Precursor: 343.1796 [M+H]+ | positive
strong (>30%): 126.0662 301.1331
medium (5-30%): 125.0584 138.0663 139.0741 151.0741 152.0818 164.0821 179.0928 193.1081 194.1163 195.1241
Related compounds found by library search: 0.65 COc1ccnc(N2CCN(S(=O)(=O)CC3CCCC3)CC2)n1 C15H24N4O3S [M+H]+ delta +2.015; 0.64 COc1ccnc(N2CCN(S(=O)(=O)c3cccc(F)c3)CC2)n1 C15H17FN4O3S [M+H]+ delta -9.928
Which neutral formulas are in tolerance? C15H26N4O3S (-0.7 ppm), C13H28FN2O5P (+1.0 ppm), C18H22F4N2 (+1.2 ppm), C16H19FN8 (+1.9 ppm); 22 CHNOPSFCl formulas within 5 ppm
Neutral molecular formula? C15H26N4O3S
PRECURSOR_FORMULA: C15H27N4O3S+
Annotated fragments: 301.1331 C12H21N4O3S+, 195.1241 C9H15N4O+, 152.0818 C7H10N3O+, 139.0741 C6H9N3O+, 125.0584 C5H7N3O+
Proposed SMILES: CCCOc1cc(N2CCN(S(=O)(=O)CCC)CC2)nc(C)n1
MS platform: Orbitrap ID-X
CE: NCE 45%
